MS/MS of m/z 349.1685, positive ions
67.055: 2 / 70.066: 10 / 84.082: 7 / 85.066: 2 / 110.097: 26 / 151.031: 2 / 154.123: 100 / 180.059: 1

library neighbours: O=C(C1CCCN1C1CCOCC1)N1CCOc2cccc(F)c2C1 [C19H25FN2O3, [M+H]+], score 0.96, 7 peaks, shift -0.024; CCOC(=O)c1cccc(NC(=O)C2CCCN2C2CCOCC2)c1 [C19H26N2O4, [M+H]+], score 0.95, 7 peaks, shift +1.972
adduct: [M+H]+
neutral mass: 348.1605
formula: C19H25ClN2O2
fragments: 154.123 C9H16NO+, 110.097 C7H12N+, 84.082 C5H10N+, 70.066 C4H8N+
diagnostic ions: 70.066 = pyrrolinium (proline/pyrrolidine immonium)
rdbe: 8
smiles: C1CCN(C2CCOCC2)C1C(=O)NC1CC1c1ccc(Cl)cc1
name: N-[(1R,2S)-2-(4-chlorophenyl)cyclopropyl]-1-(oxan-4-yl)pyrrolidine-2-carboxamide
instrument: Bruker timsTOF Pro 2
collision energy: 40 eV
ccs: 193.2
